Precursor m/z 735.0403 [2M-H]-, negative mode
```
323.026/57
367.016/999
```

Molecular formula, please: C15H13ClN2O5S
Which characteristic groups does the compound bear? carboxylic acid, amide, benzene ring, thiazole, aryl chloride
Candidate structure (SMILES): O=C(Cc1cc(Cl)c2c(c1)OCCO2)NCc1nc(C(=O)O)cs1
Compound: 2-{[2-(8-chloro-2,3-dihydro-1,4-benzodioxin-6-yl)acetamido]methyl}-1,3-thiazole-4-carboxylic acid
Which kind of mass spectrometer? Bruker timsTOF Pro 2
Which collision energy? 20 eV
CCS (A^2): 243.4
